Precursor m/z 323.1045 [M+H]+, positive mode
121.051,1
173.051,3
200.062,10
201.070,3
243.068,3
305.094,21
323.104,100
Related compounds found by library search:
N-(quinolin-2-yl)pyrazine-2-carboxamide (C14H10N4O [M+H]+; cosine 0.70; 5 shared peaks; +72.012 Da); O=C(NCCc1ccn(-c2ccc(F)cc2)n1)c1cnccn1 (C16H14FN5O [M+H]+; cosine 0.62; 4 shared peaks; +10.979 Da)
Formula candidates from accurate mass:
C16H19O5P (+0.7 ppm), C9H21Cl2FN4O3 (-0.8 ppm), C16H11FN6O (-1.9 ppm), C8H13ClF2N10 (-2.8 ppm); 36 CHNOPSFCl formulas within 5 ppm
Suggest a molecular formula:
C16H11FN6O
Groups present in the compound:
amide, benzene ring, aryl fluoride
Translate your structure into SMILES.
O=C(NNc1nc2cc(F)ccc2n2cccc12)c1cnccn1
MS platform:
Orbitrap ID-X
Collision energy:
NCE 20
